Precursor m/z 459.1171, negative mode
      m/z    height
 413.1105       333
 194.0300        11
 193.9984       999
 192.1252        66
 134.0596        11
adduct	[M+HCOO]-
candidate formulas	C17H18ClF3N6O (+1.5 ppm), C10H26ClF2N6O3PS (+1.9 ppm), C17H20F2N4O4S (+3.8 ppm), C17H21ClF2N6S (-3.9 ppm), C16H22ClF3N2O5 (+4.7 ppm); 111 CHNOPSFCl formulas within 5 ppm
formula	C17H18ClF3N6O
precursor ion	C18H19ClF3N6O3-
fragments	413.1105 C17H17ClF3N6O-; 193.9984 C7H4ClF3N-; 192.1252 C9H14N5-
groups	tertiary amine, urea, benzene ring, piperazine, pyrimidine, trifluoromethyl, aryl chloride
smiles	CN1CCN(c2ncc(NC(=O)Nc3ccc(Cl)c(C(F)(F)F)c3)cn2)CC1
instrument	Orbitrap ID-X
collision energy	stepped or merged NCE 15/20/60
